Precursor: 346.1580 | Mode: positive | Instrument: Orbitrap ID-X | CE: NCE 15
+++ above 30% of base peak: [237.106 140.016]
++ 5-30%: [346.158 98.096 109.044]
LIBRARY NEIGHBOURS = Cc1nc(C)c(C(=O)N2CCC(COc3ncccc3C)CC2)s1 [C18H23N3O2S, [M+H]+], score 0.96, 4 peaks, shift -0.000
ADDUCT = [M+H]+
NEUTRAL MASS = 345.1511
CANDIDATE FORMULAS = C18H23N3O2S (-1.1 ppm), C20H24ClNO2 (+3.4 ppm), C13H26F3N3S2 (-3.8 ppm); 27 CHNOPSFCl formulas within 5 ppm
FORMULA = C18H23N3O2S
PRECURSOR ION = C18H24N3O2S+
SMILES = Cc1nn(C)c(C)c1S(=O)(=O)N1CC2(CC(c3ccccc3)C2)C1
